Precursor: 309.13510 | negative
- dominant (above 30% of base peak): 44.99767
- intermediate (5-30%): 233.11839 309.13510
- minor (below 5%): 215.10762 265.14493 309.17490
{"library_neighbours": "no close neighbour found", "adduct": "[M+HCOO]-", "candidate_formulas": "C8H20N6O2S (+0.2 ppm), C12H21FO5 (-1.5 ppm), C8H17F5N4 (-1.7 ppm), C15H20O4 (+2.8 ppm); 7 CHNOPSFCl formulas within 5 ppm", "formula": "C15H20O4", "fragments": "233.11839 C14H17O3-", "np_class": "Terpenoids; Sesquiterpenoids; Illudane sesquiterpenoids", "smiles": "CC1=C2C(=CC(C)(CO)C2O)C(=O)C(C)(O)C12CC2", "name": "(3S,6S,7R)-illudin S", "main_family": "Omphalotaceae", "instrument": "Orbitrap ID-X", "collision_energy": "15% (normalized)"}
